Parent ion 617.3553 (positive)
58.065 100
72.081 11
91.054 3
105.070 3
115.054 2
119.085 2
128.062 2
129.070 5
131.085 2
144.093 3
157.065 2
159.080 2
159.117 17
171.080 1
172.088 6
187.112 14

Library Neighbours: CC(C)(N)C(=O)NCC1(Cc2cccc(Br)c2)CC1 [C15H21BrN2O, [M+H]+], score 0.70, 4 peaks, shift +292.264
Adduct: [M+H]+
Candidate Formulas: C32H48N4O8 (+1.3 ppm), C34H45FN8S (+1.3 ppm), C22H46F6N8O5 (-2.5 ppm), C32H57Cl2F3OS (+3.4 ppm); 181 CHNOPSFCl formulas within 5 ppm
Formula: C32H48N4O8
Precursor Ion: C32H49N4O8+
Diagnostic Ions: 58.065 = dimethyliminium
Rdbe: 11
Class: Phenylpropanoids and polyketides / Macrolactams
Np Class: Polyketides / Macrolides / Ansa macrolides
Name: alvespimycin
Smiles: COC1C=CC=C(C)C(=O)NC2=CC(=O)C(NCCN(C)C)=C(CC(C)CC(OC)C(O)C(C)C=C(C)C1OC(N)=O)C2=O
Reported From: Trichosanthes kirilowii, Cullen corylifolium
Instrument: Orbitrap ID-X, MSn scans merged into one pseudo-MS2
Collision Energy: stepped or merged NCE 20/30/40/60
